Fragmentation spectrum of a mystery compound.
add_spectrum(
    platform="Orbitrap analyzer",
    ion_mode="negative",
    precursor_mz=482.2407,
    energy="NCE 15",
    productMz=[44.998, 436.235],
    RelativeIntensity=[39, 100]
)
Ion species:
[M+HCOO]-
Predicted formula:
C24H31N5O3
Which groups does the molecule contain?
amide; secondary amine; carbamate; benzene ring; pyridine; piperidine; piperazine
Structure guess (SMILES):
CCOC(=O)N1CCC(NC(=O)c2ccnc(N3CCNC(c4ccccc4)C3)c2)CC1
What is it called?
ETHYL 4-[2-(3-PHENYLPIPERAZIN-1-YL)PYRIDINE-4-AMIDO]PIPERIDINE-1-CARBOXYLATE
